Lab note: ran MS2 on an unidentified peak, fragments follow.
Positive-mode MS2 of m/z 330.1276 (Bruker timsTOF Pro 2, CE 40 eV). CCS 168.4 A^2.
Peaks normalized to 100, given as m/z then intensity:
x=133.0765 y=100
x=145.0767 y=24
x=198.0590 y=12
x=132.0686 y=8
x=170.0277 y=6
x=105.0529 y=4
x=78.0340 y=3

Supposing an [M+H]+ ion, M works out to 330.1276 - 1.0073 = 329.1203 Da.
52 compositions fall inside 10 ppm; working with C17H19N3O2S (+1.6 ppm; RDBE 10).
Key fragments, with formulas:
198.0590 C9H12NO2S+, loss of C8H8N2
170.0277 C7H8NO2S+, loss of C10H12N2
145.0767 C9H9N2+, loss of C8H11NO2S
133.0765 C8H9N2+, loss of C9H11NO2S
132.0686 C8H8N2+, loss of C9H12NO2S
Fragments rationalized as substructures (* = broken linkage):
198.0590 *CNc1ccc(S(=O)(=O)CC)cc1
145.0767 *CCc1cn2ccccc2n1
133.0765 *Cc1cn2ccccc2n1
132.0686 *Cc1cn2ccccc2n1
Final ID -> CCS(=O)(=O)c1ccc(NCCc2cn3ccccc3n2)cc1 | C17H19N3O2S
